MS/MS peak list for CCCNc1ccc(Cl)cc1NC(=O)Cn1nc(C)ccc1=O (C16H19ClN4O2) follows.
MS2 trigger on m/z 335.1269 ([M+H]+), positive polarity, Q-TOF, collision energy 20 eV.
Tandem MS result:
| m/z | rel. int. |
|---|---|
| 123.0557 | 31 |
| 151.0509 | 100 |
| 207.0689 | 5 |
| 317.1169 | 22 |
| 335.1268 | 5 |
CCS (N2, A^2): 178.0
